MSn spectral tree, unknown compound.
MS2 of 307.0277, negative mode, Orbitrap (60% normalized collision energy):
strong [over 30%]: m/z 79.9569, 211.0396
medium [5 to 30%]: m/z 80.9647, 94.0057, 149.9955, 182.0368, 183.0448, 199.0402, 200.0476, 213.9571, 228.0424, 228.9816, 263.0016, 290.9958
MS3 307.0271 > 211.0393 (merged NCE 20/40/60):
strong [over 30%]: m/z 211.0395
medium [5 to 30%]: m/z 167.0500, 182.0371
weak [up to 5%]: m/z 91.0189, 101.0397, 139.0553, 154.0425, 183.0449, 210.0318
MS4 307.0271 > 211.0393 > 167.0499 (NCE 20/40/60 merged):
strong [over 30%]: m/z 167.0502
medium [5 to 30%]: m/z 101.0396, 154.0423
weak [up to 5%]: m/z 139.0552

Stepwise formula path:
C14H11O6S- -(CH4O3S)-> C13H7O3- -(CO2)-> C12H7O-
- Identify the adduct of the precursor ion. [M-H]-
- Formula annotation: C14H12O6S
- Report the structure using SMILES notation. COc1cc(O)c(C(=O)c2ccccc2)cc1S(=O)(=O)O
- Structure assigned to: Sulisobenzone
